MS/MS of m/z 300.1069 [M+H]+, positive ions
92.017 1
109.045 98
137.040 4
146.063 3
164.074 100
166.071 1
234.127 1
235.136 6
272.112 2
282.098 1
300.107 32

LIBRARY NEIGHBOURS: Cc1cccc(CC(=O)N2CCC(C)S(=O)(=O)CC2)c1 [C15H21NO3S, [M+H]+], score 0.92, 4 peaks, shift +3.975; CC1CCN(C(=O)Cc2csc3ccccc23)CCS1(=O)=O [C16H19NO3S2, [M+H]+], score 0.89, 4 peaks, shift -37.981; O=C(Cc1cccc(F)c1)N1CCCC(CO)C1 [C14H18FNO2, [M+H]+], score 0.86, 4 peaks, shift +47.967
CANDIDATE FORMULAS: C14H18FNO3S (+1.6 ppm), C11H16F3NO5 (+5.2 ppm), C9H21N3O4S2 (+7.6 ppm), C14H15F2NO4 (+9.1 ppm), C12H17F4NOS (+9.8 ppm); 33 CHNOPSFCl formulas within 10 ppm
FORMULA: C14H18FNO3S
FRAGMENTS: 235.136 C14H18FNO+, 164.074 C6H14NO2S+, 109.045 C7H6F+
SMILES: CC1(C)CN(C(=O)Cc2ccccc2F)CCS1(=O)=O
INSTRUMENT: Bruker timsTOF Pro 2
COLLISION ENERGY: 20 eV
CCS: 165.0
